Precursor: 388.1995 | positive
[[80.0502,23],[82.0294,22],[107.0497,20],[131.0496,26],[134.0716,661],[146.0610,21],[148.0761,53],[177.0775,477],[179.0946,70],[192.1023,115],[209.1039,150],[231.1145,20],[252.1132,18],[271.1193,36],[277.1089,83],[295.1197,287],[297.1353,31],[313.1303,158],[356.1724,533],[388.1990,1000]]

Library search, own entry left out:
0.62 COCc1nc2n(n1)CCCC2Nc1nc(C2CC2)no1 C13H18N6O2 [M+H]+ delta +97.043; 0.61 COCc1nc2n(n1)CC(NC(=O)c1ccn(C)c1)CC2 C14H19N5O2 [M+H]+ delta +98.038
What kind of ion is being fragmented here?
[M+H]+
Possible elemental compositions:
C15H32F2N3O2PS (+0.3 ppm), C19H25N5O4 (+4.1 ppm), C16H35ClNO5P (-4.9 ppm), C16H31F2NO5S (+8.1 ppm); 71 CHNOPSFCl formulas within 10 ppm
Molecular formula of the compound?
C19H25N5O4
Note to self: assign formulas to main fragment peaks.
356.1724 C18H22N5O3+, 313.1303 C16H17N4O3+, 295.1197 C16H15N4O2+, 177.0775 C8H9N4O+, 134.0716 C7H8N3+
Structure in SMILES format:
COCc1nc2n(n1)CC(NC(=O)N1CCOC(c3cccc(O)c3)C1)CC2
Which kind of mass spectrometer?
Bruker timsTOF Pro 2
Which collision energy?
stepped 20/40/60 eV
